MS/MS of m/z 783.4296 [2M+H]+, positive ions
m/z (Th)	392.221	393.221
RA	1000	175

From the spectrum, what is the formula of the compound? C21H25N7O. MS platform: Bruker timsTOF Pro 2. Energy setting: 20 eV. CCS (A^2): 238.4.
